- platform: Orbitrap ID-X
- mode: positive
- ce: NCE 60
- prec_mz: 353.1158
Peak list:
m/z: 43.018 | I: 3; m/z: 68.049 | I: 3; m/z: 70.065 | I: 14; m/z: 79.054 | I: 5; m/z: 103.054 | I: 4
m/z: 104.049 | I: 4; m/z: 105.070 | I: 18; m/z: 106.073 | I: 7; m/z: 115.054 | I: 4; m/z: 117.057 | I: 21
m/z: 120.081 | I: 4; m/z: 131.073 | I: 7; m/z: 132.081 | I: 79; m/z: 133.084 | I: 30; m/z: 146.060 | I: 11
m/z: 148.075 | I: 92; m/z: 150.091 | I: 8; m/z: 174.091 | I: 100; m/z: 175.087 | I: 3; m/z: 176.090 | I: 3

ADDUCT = [M+H]+
FORMULA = C16H20N2O5S
SMILES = c12ccc(S(=O)(=O)N(CC=C)CC(=O)O)cc1CCCN2C(C)=O
